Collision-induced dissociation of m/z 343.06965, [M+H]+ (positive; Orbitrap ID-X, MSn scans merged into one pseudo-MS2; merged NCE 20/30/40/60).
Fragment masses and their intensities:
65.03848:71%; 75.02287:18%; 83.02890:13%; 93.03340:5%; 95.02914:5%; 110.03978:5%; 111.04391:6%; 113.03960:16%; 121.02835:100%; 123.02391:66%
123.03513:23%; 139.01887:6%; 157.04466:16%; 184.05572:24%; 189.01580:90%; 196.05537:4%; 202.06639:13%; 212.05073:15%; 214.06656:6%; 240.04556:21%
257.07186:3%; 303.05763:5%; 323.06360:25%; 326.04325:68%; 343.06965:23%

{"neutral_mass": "342.0628", "precursor_ion": "C15H11F4N2O3+", "fragments": "326.04325 C15H8F4NO3+, 323.06360 C15H10F3N2O3+, 189.01580 C8H4F3O2+, 184.05572 C12H7FN+, 123.03513 C6H4FN2+, 123.02391 C7H4FO+, 121.02835 C7H5O2+, 65.03848 C5H5+", "neutral_losses": "H3N (ammonia) to 326.04325; FH (hydrogen fluoride) to 323.06360", "formula": "C15H10F4N2O3", "rdbe": "10", "groups": "amide; benzene ring; trifluoromethyl; aryl fluoride", "smiles": "NC(=O)c1cc(NC(=O)c2ccccc2OC(F)(F)F)ccc1F"}
